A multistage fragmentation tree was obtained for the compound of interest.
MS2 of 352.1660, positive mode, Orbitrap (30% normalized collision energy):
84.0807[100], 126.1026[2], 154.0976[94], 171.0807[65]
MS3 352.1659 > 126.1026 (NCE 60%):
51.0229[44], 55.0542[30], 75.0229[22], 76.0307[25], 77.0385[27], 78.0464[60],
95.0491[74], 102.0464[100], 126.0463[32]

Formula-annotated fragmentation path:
C20H22N3O3+ -(C14H10O3)-> C6H12N3+
ADDUCT	[M+H]+
FORMULA	C20H21N3O3
SMILES	COc1ccc2cccc(CC(=O)N3CCCCC3c3ncon3)c2c1
